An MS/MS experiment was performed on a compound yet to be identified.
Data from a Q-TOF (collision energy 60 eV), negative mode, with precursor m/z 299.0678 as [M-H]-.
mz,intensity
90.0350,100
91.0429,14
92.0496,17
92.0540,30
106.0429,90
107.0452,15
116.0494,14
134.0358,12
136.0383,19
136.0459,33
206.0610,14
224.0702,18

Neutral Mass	300.0746
Precursor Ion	C15H11N2O5-
Fragments	106.0429 C7H6O-; 91.0429 C6H5N-; 90.0350 C6H4N-
Formula	C15H12N2O5
Rdbe	11
Groups	carboxylic acid, amide, nitro, benzene ring
Smiles	Cc1cc(C(=O)Nc2cccc(C(=O)O)c2)ccc1[N+](=O)[O-]
